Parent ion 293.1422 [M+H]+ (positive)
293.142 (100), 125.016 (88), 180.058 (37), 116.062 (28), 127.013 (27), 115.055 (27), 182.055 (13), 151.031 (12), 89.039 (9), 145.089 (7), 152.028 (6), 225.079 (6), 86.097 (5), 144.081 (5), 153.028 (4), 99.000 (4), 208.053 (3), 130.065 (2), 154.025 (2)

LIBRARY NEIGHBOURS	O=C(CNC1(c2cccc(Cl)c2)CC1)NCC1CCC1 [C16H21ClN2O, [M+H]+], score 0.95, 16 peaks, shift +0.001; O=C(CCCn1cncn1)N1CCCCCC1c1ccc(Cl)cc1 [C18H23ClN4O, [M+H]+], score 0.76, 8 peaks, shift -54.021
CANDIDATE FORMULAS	C12H22FN2O3P (-1.0 ppm), C16H21ClN2O (+2.3 ppm), C15H21N2O2P (+2.9 ppm), C6H19ClF2N8O (+3.7 ppm); 25 CHNOPSFCl formulas within 10 ppm
FORMULA	C16H21ClN2O
PRECURSOR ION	C16H22ClN2O+
DIAGNOSTIC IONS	125.016 = chlorobenzyl
SMILES	C1(NC(=O)CNC2(c3cccc(Cl)c3)CC2)CCCC1
NAME	2-{[1-(3-chlorophenyl)cyclopropyl]amino}-N-cyclopentylacetamide
INSTRUMENT	Bruker timsTOF Pro 2
COLLISION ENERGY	stepped 20/40/60 eV
CCS	178.0
